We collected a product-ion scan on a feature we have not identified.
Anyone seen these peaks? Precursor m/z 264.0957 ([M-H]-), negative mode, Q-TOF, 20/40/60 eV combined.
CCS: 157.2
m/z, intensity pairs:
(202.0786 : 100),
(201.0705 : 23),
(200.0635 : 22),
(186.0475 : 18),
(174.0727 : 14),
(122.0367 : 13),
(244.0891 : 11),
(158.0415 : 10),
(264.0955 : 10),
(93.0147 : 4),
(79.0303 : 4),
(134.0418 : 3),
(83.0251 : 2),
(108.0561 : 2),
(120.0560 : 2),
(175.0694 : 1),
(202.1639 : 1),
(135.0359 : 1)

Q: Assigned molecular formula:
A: C13H13F2N3O
Q: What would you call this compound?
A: N-{1-[(2,5-difluorophenyl)methyl]-4-methyl-1H-pyrazol-5-yl}acetamide
Q: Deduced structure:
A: CC(=O)Nc1c(C)cnn1Cc1cc(F)ccc1F
